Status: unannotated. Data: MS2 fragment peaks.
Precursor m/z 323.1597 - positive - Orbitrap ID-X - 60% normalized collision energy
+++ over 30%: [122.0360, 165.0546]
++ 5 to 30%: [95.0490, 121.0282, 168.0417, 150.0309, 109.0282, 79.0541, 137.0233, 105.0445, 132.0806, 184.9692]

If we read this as [M+H]+, the neutral should be 323.1597 - 1.0073 = 322.1524 Da.
My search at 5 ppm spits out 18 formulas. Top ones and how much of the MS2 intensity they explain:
C14H24F2N2O2S -0.7 ppm, 87%
C16H22N2O5 -1.4 ppm, 98%
C10H23N6O4P +1.8 ppm, 55%
Fragment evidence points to C16H22N2O5; deviation -1.4 ppm, 7 rings plus double bonds.
Formulas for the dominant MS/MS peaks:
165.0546 C9H9O3+, loss of C7H14N2O2
150.0309 C8H6O3+, loss of C8H17N2O2
122.0360 C7H6O2+, loss of C9H17N2O3
121.0282 C7H5O2+, loss of C9H18N2O3
95.0490 C6H7O+, loss of C10H16N2O4
Annotation: COc1cccc(C(=O)N2CCN(C(C)C(=O)O)CC2)c1OC, C16H22N2O5
